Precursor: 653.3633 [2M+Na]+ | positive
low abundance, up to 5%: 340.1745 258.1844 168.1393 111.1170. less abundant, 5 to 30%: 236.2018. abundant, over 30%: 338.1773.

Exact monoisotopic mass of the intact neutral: 315.1868. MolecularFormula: C16H29NO3S. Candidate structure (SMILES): O=C(CC1(CS(C)(=O)=O)CC1)N(C)CC1CCC(C)CC1. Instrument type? Bruker timsTOF Pro 2. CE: 60 eV. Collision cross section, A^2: 256.5.
